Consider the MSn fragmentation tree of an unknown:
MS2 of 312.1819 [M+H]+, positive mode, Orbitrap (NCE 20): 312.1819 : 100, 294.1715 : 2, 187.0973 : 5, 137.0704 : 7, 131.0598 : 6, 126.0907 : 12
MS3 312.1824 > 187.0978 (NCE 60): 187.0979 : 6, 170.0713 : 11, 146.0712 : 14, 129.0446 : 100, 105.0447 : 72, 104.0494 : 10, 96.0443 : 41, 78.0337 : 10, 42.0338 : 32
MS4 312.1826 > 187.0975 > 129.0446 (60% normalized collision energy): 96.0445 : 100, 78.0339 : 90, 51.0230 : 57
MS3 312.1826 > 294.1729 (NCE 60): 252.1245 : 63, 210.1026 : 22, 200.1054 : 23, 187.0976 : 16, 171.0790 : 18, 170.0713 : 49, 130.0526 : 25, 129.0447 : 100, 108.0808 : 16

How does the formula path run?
C17H22N5O+ -(C7H11NO)-> C10H11N4+ -(C2H6N2)-> C8H5N2+
C17H22N5O+ -(H2O)-> C17H20N5+
{"formula": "C17H21N5O", "smiles": "Cc1nc(NC(C)CN2CCCC2=O)cc(-c2ccccn2)n1"}
